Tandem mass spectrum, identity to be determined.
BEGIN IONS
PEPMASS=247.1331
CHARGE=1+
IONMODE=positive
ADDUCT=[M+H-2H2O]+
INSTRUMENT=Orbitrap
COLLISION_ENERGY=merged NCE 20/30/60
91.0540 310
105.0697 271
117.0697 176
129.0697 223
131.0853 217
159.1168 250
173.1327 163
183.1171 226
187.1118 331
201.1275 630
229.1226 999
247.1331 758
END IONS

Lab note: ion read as [M+H-2H2O]+, so M = 247.1331 + 35.0139 = 282.1470 Da.
Q: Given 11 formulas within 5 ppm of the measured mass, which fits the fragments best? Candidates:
C15H22O5 +0.8 ppm, 100%
C8H22N6O3S -1.6 ppm, 42%
C12H23FO6 -3.2 ppm, 32%
C10H23ClN4O3 +3.8 ppm, 35%
C9H23N4O4P +4.5 ppm, 46%
m/z 183.1171 cannot arise from C9H23N4O4P, but from C15H22O5 it is readily C14H15+.
Chosen: C15H22O5. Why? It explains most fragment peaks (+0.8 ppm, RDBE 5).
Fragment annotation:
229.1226 C15H17O2+, loss of water (H2O)
201.1275 C14H17O+, loss of formic acid (or H2O + CO) (CH2O2)
187.1118 C13H15O+, loss of acetic acid (C2H4O2)
105.0697 C8H9+, loss of C7H10O3
91.0540 C7H7+, loss of C8H12O3
The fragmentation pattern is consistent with C=C1C(=O)OC2C1CCC(C)C(CCC(=O)O)C2(C)O, formula C15H22O5.
Classification: Terpene lactones
